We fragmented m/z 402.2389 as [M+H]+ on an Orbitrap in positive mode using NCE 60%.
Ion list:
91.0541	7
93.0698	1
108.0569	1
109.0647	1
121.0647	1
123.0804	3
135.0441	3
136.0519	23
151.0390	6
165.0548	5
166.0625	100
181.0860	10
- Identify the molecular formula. C22H31N3O4
- What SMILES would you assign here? COc1ccc(CN2CCN(C(=O)Cn3c(C)ccc3C)CC2)c(OC)c1OC
